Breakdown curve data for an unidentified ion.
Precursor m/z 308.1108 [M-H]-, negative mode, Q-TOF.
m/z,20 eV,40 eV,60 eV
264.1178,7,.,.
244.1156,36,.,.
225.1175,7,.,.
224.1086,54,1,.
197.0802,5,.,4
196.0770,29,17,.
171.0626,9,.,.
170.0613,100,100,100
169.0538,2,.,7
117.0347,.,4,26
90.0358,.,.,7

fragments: 224.1086 C15H14NO-, 196.0770 C13H10NO-, 170.0613 C11H8NO-, 117.0347 C8H5O-
formula: C16H17F2NO3
name: 3-{[cyclobutyl(2,2-difluoroethyl)amino]methyl}-1-benzofuran-2-carboxylic acid
smiles: C1CCC1N(Cc1c(C(=O)O)oc2ccccc12)CC(F)F
